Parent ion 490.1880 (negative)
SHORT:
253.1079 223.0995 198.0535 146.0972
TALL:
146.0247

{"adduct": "[M-H]-", "neutral_mass": "491.1957", "candidate_formulas": "C29H25N5O3 (-0.9 ppm), C13H28ClF6N9O2 (-1.2 ppm), C15H27F5N9O2P (+1.5 ppm), C22H38NO5PS2 (+4.8 ppm), C26H35Cl2N3S (+4.9 ppm); 250 CHNOPSFCl formulas within 10 ppm", "formula": "C29H25N5O3", "groups": "amide; imide; benzene ring", "smiles": "O=C(Nc1cccc(-c2nnc3n2CCCCC3)c1)c1cccc(CN2C(=O)c3ccccc3C2=O)c1", "instrument": "Bruker timsTOF Pro 2", "collision_energy": "60 eV", "ccs": "229.8"}
